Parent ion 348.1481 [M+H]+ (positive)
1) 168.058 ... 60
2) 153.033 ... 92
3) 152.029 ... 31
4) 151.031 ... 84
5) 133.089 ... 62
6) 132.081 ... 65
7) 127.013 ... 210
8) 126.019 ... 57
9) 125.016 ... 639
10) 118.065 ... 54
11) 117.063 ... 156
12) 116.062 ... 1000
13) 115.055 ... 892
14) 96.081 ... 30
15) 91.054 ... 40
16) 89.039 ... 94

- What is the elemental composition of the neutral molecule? C18H22ClN3O2
- Formula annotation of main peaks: 151.031 C9H8Cl+; 125.016 C7H6Cl+; 116.062 C9H8+; 115.055 C9H7+; 89.039 C7H5+
- Which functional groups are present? urea; benzene ring; aryl chloride
- Best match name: 3-[2-(3-chlorophenyl)cyclopropyl]-1-[3-(3,5-dimethyl-1,2-oxazol-4-yl)propyl]urea
- Assigned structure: Cc1noc(C)c1CCCNC(=O)NC1CC1c1cccc(Cl)c1
- Instrument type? Bruker timsTOF Pro 2
- CE: 60 eV
- Collision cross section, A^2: 174.4
